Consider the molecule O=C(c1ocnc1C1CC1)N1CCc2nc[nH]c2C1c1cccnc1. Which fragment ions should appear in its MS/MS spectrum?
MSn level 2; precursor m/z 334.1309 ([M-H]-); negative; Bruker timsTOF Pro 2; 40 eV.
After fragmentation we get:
Low abundance: m/z 151.0532 [C7H7N2O2-]; 155.0488
Less abundant: m/z 108.0437 [C6H6NO-]; 143.0611 [C9H7N2-]; 225.0770 [C12H9N4O-]
Abundant: m/z 168.0567 [C10H6N3-]; 170.0722 [C10H8N3-]
Ion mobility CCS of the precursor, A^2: 177.5
